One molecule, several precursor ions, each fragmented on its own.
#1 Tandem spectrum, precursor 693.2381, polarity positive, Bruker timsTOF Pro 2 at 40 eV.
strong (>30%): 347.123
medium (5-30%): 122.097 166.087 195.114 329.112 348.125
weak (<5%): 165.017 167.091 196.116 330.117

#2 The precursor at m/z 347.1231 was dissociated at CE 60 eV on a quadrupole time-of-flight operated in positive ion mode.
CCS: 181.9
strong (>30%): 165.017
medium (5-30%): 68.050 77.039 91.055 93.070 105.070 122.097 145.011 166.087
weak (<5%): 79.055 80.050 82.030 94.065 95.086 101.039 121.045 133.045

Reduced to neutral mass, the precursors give 346.1154 from 693.2381 as [2M+H]+; 346.1158 from 347.1231 as [M+H]+.
- Candidate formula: C18H19FN2O2S
- Assign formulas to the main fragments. from the [2M+H]+ precursor, 347.123 C18H20FN2O2S+, 329.112 C18H18FN2OS+
- SMILES: O=C(NCc1cc2cc(F)ccc2s1)N1CC2CC3CC2C1C3O
- Assigned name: N-[(5-fluoro-1-benzothiophen-2-yl)methyl]-2-hydroxy-4-azatricyclo[4.2.1.0,3,7]nonane-4-carboxamide
